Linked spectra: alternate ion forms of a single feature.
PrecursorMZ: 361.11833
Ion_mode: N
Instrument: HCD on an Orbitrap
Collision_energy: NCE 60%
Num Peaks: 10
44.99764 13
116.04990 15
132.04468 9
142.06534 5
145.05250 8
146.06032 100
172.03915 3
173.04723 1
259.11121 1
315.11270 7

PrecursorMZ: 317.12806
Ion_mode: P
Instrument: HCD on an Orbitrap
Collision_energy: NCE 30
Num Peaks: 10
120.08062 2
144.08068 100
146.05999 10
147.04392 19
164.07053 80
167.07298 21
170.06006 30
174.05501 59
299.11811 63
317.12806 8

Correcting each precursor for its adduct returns 316.1201 from 361.11833 as [M+HCOO]-, 316.1208 from 317.12806 as [M+H]+.
Q: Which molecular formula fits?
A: C20H16N2O2
Q: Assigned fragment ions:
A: from the [M+H]+ precursor, 299.11811 C20H15N2O+; 174.05501 C10H8NO2+; 170.06006 C11H8NO+; 167.07298 C12H9N+; 144.08068 C10H10N+
Q: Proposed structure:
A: Cc1ccc2onc(CC(=O)Nc3ccc4ccccc4c3)c2c1
